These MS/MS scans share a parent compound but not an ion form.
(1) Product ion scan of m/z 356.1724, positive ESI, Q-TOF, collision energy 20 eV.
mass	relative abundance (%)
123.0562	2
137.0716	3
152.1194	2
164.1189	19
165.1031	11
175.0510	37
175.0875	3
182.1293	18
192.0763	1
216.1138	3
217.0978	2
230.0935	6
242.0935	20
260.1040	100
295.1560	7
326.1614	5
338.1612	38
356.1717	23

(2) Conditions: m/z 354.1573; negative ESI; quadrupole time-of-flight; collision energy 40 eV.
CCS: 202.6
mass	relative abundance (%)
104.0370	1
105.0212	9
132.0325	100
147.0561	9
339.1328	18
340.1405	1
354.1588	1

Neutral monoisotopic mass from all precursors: 355.1651 from 356.1724 as [M+H]+, 355.1646 from 354.1573 as [M-H]-.
formula	C18H21N5O3
fragments	from the [M+H]+ precursor, 338.1612 C18H20N5O2+, 260.1040 C13H14N3O3+, 242.0935 C13H12N3O2+, 175.0510 C9H7N2O2+, 164.1189 C9H14N3+
smiles	COc1cccc2c(C(=O)NC3CCOC3c3cnn(C)c3C)n[nH]c12
